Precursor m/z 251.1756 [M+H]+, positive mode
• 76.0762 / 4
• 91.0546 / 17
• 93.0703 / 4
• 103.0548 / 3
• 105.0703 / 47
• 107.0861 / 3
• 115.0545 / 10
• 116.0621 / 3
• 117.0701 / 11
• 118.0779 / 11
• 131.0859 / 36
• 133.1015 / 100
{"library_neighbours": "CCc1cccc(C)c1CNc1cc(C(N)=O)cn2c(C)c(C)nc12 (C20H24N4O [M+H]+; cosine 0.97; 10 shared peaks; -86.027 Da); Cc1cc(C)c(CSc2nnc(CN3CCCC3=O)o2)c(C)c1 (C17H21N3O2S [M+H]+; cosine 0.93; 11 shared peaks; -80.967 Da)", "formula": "C14H22N2O2", "fragments": "133.1015 C10H13+, 131.0859 C10H11+, 118.0779 C9H10+, 105.0703 C8H9+, 91.0546 C7H7+", "diagnostic_ions": "91.0546 = benzyl/tropylium", "rdbe": "5", "groups": "alcohol, urea, benzene ring", "smiles": "Cc1cccc(C)c1C(C)NC(=O)NCC(C)O", "instrument": "Bruker timsTOF Pro 2", "collision_energy": "40 eV", "ccs": "156.7"}
